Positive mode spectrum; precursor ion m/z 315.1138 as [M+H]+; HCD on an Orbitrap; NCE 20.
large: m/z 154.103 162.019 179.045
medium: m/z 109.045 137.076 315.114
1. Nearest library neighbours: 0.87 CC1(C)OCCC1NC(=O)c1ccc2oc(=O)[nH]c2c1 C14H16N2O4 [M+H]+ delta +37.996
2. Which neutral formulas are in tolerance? C14H20Cl2N4 (+0.1 ppm), C17H15FN2O3 (-0.5 ppm), C8H17F2N6O3P (-0.8 ppm), C12H19ClN6S (-4.8 ppm); 28 CHNOPSFCl formulas within 5 ppm
3. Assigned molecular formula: C17H15FN2O3
4. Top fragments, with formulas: 179.045 C8H7N2O3+, 162.019 C8H4NO3+, 154.103 C9H13FN+, 137.076 C9H10F+, 109.045 C7H6F+
5. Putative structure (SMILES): CC(CNC(=O)c1cccc2[nH]c(=O)oc12)c1cccc(F)c1
